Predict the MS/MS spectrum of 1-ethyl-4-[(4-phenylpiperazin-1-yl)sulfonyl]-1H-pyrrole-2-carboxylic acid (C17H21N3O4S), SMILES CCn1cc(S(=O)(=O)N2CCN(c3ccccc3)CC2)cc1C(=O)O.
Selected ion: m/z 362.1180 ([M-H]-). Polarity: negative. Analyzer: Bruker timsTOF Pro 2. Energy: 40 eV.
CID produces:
81.0207:6%,128.9886:40%,290.0965:100%
